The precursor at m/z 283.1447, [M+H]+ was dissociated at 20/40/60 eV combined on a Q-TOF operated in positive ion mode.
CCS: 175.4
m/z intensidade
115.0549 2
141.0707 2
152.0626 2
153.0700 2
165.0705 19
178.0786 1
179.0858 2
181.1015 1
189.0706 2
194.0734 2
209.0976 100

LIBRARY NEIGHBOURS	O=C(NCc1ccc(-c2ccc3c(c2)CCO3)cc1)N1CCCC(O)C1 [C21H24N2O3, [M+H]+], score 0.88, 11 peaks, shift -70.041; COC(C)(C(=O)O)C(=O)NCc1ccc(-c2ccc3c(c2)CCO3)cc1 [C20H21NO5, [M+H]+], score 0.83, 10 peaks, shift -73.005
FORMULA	C17H18N2O2
SMILES	CNC(=O)NCc1ccc(-c2ccc3c(c2)CCO3)cc1
